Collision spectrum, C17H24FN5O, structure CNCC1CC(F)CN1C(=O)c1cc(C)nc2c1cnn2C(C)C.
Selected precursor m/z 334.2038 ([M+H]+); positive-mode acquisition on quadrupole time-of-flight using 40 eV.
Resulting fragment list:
mz: [102.0716, 132.0560, 134.0717, 174.1030, 191.0933, 202.0980, 261.1148, 303.1619]
intensity: [0.21, 0.16, 0.16, 1.00, 0.17, 0.53, 0.30, 0.71]
Collision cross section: 189.0
